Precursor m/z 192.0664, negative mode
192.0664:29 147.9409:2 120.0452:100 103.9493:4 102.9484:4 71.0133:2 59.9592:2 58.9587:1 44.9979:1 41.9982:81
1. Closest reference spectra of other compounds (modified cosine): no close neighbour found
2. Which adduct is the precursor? [M-H]-
3. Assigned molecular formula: C10H11NO3
4. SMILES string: O=C(O)CCNC(=O)c1ccccc1
5. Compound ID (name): Betamipron
6. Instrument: Orbitrap ID-X, MSn scans merged into one pseudo-MS2
7. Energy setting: merged NCE 20/30/40/60
